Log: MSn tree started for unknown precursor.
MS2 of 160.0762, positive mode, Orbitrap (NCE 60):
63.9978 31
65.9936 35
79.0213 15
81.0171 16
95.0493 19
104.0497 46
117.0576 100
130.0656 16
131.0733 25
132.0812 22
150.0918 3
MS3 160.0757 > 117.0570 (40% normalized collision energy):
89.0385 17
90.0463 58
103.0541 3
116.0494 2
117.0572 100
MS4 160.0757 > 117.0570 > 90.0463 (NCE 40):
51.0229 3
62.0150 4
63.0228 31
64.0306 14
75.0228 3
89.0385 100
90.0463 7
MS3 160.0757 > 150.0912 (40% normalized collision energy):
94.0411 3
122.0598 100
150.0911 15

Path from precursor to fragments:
C10H10NO+ -(C2H3O)-> C8H7N+ -(CHN)-> C7H6+
ADDUCT: [M+H-H2O]+
FORMULA: C10H11NO2
SMILES: O=C(O)c1ccc2c(c1)CCCN2
